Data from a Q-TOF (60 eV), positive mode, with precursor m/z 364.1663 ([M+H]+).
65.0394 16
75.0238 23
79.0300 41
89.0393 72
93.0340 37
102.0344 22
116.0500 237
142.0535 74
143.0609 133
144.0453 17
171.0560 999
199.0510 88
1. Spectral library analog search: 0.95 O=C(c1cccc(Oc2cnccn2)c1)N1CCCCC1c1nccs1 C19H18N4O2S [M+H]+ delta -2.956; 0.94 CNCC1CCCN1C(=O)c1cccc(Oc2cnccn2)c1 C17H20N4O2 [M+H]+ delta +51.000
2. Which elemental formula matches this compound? C21H21N3O3
3. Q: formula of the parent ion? C21H22N3O3+
4. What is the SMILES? CC(C)(C)c1ccc(O)c(NC(=O)c2cccc(Oc3cnccn3)c2)c1
